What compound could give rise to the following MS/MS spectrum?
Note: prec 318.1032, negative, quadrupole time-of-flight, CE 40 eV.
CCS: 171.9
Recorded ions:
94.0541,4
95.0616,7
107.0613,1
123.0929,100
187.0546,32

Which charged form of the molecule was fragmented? [M-H]-
Which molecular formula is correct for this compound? C14H17N5O2S
Proposed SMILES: CCn1nc(C)c(S(=O)(=O)Nc2cnn3ccccc23)c1C
